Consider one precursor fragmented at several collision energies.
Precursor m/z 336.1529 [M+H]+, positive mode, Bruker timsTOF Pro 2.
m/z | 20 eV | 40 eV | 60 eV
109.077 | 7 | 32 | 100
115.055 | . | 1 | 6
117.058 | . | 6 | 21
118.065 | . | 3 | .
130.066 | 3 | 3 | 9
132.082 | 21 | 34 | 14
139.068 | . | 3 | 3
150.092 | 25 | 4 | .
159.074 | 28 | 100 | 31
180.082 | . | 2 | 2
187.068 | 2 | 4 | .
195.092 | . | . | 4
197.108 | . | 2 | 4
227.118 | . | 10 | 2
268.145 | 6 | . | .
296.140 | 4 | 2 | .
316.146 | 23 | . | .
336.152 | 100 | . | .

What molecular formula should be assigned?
C17H19F2N3O2
Molecular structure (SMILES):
Cc1nn(C(F)F)c(C)c1CC(=O)N1CC(CO)c2ccccc21
